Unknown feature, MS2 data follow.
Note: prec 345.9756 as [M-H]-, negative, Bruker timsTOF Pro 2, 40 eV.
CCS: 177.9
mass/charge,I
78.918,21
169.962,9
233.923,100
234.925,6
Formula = C12H14BrNO4S
Smiles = O=C(O)C1(CNS(=O)(=O)c2ccc(Br)cc2)CCC1
